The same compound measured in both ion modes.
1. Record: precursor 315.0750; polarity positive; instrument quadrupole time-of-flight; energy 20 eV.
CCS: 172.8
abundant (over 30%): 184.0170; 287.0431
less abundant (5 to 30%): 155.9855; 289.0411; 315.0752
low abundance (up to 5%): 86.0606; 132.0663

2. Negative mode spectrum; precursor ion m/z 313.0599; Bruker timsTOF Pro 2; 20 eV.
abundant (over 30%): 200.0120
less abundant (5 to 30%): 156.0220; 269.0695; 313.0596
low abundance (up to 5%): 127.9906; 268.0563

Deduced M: 314.0677 from 315.0750 as [M+H]+; 314.0672 from 313.0599 as [M-H]-.
FORMULA	C13H15ClN2O5
FRAGMENTS	from the [M+H]+ precursor, 287.0431 C11H12ClN2O5+; 184.0170 C8H7ClNO2+; 155.9855 C6H3ClNO2+; 132.0663 C5H10NO3+
SMILES	CCOc1ncc(C(=O)N2CCOCC2C(=O)O)cc1Cl
